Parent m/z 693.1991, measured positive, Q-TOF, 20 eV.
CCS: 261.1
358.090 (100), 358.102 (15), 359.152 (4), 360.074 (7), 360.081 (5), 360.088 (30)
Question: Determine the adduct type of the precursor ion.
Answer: [2M+Na]+
Question: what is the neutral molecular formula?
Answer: C16H18ClN3O3
